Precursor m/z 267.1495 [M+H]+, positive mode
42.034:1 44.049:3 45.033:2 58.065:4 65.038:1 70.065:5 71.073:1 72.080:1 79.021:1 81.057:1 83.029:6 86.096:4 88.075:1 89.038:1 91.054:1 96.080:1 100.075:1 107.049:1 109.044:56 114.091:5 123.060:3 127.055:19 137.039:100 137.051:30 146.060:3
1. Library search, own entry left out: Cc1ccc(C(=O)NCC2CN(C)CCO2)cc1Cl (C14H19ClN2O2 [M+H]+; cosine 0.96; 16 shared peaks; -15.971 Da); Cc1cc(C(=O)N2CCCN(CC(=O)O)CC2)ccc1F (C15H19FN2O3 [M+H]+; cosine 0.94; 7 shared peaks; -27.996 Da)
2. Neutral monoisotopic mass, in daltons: 266.1431
3. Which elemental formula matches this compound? C14H19FN2O2
4. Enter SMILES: Cc1cc(C(=O)NCC2CN(C)CCO2)ccc1F
5. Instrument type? Orbitrap ID-X
6. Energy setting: 60% (normalized)
